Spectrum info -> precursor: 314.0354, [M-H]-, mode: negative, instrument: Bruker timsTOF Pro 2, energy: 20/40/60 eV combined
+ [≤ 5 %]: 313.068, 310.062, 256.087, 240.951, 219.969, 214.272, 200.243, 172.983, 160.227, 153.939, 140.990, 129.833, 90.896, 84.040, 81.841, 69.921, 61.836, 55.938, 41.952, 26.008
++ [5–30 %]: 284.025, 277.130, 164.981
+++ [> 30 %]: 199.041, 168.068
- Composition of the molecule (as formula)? C14H15Cl2NO3
- Structure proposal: C1CC(NC(=O)c2c(Cl)cccc2Cl)CCC1C(=O)O
